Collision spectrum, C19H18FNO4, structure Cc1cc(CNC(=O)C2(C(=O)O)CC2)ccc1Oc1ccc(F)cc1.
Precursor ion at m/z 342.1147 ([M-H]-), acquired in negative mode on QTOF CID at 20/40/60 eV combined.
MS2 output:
<pre>
  111.0253, 18
  132.0450, 3
  134.0611, 19
  201.0725, 7
  202.0866, 5
  298.1258, 100
  342.1154, 31
</pre>
CCS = 192.8
